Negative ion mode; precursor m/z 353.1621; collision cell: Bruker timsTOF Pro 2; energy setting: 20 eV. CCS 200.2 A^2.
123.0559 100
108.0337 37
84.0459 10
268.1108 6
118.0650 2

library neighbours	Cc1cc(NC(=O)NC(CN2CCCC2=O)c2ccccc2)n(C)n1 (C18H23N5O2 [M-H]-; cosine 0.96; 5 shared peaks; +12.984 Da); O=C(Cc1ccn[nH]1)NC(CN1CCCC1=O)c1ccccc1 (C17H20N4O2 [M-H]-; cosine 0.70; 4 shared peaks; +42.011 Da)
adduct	[M-H]-
formula	C19H22N4O3
precursor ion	C19H21N4O3-
fragments	123.0559 C6H7N2O-, 108.0337 C5H4N2O-, 84.0459 C4H6NO-
smiles	c1cnc(OC)c(NC(=O)NC(CN2CCCC2=O)c2ccccc2)c1
name	3-(2-methoxypyridin-3-yl)-1-[2-(2-oxopyrrolidin-1-yl)-1-phenylethyl]urea
